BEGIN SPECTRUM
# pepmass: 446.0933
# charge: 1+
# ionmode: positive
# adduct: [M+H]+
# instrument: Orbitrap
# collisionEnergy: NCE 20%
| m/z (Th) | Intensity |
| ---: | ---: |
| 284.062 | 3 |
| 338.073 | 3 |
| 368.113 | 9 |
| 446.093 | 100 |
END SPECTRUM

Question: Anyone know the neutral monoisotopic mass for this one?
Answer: 445.0863
Question: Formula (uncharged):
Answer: C21H20ClN3O4S
Question: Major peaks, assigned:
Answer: 284.062 C12H15ClN3OS+
Question: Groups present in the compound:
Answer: amide; methoxy; benzene ring; piperazine; thiazole; aryl chloride
Question: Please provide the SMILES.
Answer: COc1ccc(Cl)c2sc(N3CCN(C(=O)C4COc5ccccc5O4)CC3)nc12
